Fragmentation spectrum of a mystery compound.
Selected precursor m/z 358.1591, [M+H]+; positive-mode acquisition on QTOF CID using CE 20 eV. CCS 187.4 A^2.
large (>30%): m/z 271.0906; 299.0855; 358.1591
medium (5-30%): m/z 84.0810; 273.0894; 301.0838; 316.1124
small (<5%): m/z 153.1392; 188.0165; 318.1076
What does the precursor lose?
C3H6 (propene) to 316.1124
What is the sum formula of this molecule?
C19H23N3O2S
Report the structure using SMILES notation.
CC(C)N1C(=O)CN(C(=O)c2nc(-c3ccccc3)cs2)CC1(C)C
